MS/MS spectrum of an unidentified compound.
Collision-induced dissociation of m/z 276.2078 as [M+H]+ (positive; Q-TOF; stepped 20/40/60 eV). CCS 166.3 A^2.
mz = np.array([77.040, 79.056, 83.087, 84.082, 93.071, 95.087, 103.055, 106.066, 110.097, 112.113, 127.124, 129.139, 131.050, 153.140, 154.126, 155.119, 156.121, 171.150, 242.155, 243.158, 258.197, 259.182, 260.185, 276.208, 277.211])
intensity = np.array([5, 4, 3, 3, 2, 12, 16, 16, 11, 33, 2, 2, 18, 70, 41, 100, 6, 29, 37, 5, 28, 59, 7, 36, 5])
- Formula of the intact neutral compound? C16H25N3O
- Connectivity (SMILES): O=C(CC(N)c1ccccc1)N1CCCC(C)C1CN
